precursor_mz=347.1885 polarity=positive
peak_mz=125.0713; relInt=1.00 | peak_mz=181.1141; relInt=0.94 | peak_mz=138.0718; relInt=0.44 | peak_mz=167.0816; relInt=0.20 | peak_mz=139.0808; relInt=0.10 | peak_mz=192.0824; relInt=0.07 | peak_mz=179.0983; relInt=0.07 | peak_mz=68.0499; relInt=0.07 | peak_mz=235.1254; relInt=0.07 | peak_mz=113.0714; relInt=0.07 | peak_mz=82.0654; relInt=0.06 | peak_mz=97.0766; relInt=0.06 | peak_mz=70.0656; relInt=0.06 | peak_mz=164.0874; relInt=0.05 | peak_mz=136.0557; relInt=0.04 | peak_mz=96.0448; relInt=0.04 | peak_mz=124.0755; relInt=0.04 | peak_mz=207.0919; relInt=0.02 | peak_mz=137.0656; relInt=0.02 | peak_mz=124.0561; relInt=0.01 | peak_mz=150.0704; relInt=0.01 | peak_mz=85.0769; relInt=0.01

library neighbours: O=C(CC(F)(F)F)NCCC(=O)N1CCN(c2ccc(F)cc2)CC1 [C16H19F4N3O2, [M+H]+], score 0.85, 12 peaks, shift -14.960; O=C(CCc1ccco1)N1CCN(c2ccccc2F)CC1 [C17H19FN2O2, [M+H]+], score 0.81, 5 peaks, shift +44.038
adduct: [M+H]+
formula: C18H23FN4O2
groups: amide, aniline nitrogen, nitrile, benzene ring, piperazine, aryl fluoride
smiles: CC(C)(C#N)C(=O)NCCC(=O)N1CCN(c2ccc(F)cc2)CC1
name: 2-cyano-N-{3-[4-(4-fluorophenyl)piperazin-1-yl]-3-oxopropyl}-2,2-dimethylacetamide
instrument: Bruker timsTOF Pro 2
collision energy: 40 eV
ccs: 175.9
